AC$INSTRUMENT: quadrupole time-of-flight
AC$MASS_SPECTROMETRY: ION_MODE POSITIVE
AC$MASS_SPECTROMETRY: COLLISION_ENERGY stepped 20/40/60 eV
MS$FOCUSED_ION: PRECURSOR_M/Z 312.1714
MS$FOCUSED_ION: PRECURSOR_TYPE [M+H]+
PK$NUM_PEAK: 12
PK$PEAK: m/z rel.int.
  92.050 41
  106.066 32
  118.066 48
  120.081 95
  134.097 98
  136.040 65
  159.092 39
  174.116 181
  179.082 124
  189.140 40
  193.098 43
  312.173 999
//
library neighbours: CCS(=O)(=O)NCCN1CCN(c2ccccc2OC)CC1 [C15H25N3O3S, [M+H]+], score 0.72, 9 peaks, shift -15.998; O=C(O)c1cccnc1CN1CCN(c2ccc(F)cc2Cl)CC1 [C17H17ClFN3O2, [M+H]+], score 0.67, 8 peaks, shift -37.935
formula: C18H21N3O2
fragments: 193.098 C10H13N2O2+, 179.082 C9H11N2O2+, 174.116 C11H14N2+, 136.040 C7H6NO2+, 134.097 C9H12N+, 120.081 C8H10N+, 118.066 C8H8N+, 92.050 C6H6N+
smiles: CC1CN(Cc2ncccc2C(=O)O)CCN1c1ccccc1
